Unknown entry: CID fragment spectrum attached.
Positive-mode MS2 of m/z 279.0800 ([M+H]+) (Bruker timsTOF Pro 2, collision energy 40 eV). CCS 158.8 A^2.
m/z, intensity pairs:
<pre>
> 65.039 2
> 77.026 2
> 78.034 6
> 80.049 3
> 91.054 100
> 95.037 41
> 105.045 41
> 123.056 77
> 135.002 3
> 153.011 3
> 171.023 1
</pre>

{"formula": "C13H14N2O3S", "smiles": "c1ccccc1CS(=O)(=O)NCc1ccnc(O)c1", "name": "N-[(2-hydroxypyridin-4-yl)methyl]-1-phenylmethanesulfonamide"}
